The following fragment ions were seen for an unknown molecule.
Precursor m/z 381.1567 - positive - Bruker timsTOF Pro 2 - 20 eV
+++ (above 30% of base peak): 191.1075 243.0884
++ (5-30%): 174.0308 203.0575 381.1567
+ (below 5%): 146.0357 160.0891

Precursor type [M+H]+; M(neutral) = 381.1567 - 1.0073 = 380.1494 Da.
Filtering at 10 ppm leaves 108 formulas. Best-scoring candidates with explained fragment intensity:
C17H21FN4O5 -0.5 ppm, 100%
C13H20N10O2S +0.7 ppm, 100%
C18H25N2O5P -1.8 ppm, 100%
C20H20N4O4 +2.5 ppm, 100%
Tie-break: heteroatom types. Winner C20H20N4O4 (+2.5 ppm, RDBE 13); runner-up C17H21FN4O5 needs more element kinds.
Annotated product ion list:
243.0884 C12H11N4O2+, loss of C8H10O2
203.0575 C9H7N4O2+, loss of C11H14O2
191.1075 C12H15O2+, loss of C8H6N4O2
174.0308 C8H4N3O2+, loss of C12H17NO2
Fragment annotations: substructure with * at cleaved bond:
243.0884 *C1CCCN1C(=O)c1cc2c(=O)[nH]cnc2cn1
203.0575 *CN(*)C(=O)c1cc2c(=O)[nH]cnc2cn1
191.1075 *CCCC(*)c1ccc(OC)c(OC)c1
174.0308 *C(=O)c1cc2c(=O)[nH]cnc2cn1
Matched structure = 6-[2-(3,4-dimethoxyphenyl)pyrrolidine-1-carbonyl]-3H,4H-pyrido[3,4-d]pyrimidin-4-one, C20H20N4O4, c1c(C2CCCN2C(=O)c2cc3c(=O)[nH]cnc3cn2)ccc(OC)c1OC
